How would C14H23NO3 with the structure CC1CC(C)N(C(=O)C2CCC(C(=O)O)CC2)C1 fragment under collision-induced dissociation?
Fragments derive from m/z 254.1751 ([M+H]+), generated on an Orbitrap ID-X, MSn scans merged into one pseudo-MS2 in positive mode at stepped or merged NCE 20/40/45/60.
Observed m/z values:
254.1750 | 999
81.0695 | 509
55.0540 | 139
100.1118 | 129
79.0539 | 63
109.0645 | 45
127.0750 | 45
83.0852 | 35
